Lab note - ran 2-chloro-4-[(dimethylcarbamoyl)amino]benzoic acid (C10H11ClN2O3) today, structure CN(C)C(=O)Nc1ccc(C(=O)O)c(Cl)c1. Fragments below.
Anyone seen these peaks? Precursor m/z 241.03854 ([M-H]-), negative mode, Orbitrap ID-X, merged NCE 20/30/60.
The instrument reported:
(41.99811, 170) [CNO-] (65.00289, 22) (88.01891, 33) [C6H2N-] (111.05618, 177) (116.01393, 187) [C7H2NO-]
(126.01105, 77) [C6H5ClN-] (151.99026, 413) [C7H3ClNO-] (161.07148, 96) [C9H9N2O-] (197.04799, 891) [C9H10ClN2O-] (241.03793, 999) [C10H10ClN2O3-]
